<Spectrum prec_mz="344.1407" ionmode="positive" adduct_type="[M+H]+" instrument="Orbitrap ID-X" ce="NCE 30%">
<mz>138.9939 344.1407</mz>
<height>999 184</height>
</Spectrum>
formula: C20H22ClNO2
fragments: 138.9939 C7H4ClO+
groups: amide, benzene ring, piperidine, aryl chloride
smiles: O=C(c1ccc(Cl)cc1)N1CCC(CCOc2ccccc2)CC1
name: 1-(4-chlorobenzoyl)-4-(2-phenoxyethyl)piperidine
